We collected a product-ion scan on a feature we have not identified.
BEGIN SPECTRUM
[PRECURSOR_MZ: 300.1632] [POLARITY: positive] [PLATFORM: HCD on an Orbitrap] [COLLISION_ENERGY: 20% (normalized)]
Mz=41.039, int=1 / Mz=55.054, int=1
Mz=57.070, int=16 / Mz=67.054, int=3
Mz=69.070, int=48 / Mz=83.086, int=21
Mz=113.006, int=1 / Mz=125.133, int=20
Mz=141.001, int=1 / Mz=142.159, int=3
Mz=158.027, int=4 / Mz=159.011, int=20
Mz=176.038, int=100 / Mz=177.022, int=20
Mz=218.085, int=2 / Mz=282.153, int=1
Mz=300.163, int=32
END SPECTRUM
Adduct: [M+H]+
Formula: C15H25NO3S
Smiles: CCC(NC(=O)CC1C=CS(=O)(=O)C1)C1CCCCC1
